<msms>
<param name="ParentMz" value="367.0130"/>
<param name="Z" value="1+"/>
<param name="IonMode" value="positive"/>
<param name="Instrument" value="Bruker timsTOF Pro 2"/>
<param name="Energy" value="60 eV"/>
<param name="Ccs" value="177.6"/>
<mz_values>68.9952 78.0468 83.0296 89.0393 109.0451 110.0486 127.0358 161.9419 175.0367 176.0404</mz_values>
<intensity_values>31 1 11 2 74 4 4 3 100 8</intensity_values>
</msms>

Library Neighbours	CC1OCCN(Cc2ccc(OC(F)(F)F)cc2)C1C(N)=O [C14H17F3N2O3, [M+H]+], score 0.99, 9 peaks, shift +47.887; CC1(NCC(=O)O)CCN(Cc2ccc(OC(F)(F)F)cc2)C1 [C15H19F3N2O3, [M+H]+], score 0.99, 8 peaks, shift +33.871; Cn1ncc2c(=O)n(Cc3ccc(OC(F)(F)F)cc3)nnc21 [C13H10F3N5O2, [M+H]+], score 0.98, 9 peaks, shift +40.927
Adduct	[M+H]+
Formula	C13H10ClF3N2O3S
Smiles	CN(Cc1ccc(OC(F)(F)F)cc1)C(=O)c1snc(O)c1Cl
